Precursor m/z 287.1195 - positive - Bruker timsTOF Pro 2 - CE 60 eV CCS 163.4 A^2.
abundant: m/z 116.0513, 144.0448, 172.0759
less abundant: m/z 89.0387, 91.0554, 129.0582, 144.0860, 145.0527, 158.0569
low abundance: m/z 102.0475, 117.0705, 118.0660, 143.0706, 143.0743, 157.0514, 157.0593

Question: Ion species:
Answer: [M+H-NH3]+
Question: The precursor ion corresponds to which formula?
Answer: C16H16FN2O2+
Question: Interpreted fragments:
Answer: 172.0759 C11H10NO+, 145.0527 C9H7NO+, 144.0448 C9H6NO+, 116.0513 C5H7FNO+
Question: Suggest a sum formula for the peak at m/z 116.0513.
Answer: C5H7FNO+
Question: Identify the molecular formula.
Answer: C16H18FN3O2
Question: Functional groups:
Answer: amide, benzene ring, indole, pyrrolidine
Question: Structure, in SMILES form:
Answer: CCn1cc(C(=O)N2CC(F)CC2C(N)=O)c2ccccc21
